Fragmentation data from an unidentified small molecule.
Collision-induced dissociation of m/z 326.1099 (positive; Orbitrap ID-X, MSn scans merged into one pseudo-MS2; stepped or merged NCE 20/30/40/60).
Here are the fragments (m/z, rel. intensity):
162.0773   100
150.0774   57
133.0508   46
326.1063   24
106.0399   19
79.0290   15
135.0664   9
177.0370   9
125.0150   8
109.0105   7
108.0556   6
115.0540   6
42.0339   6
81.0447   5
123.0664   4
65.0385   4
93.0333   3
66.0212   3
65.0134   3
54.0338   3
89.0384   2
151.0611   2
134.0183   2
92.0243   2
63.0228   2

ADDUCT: [M+H]+
PRECURSOR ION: C15H15F3N3O2+
FORMULA: C15H14F3N3O2
RDBE: 9
SMILES: COc1ccc(C(F)(F)F)cc1NC(=O)c1nc(C)cc(C)n1
NAME: N-[2-Methoxy-5-(trifluoromethyl)phenyl]-4,6-dimethylpyrimidine-2-carboxamide
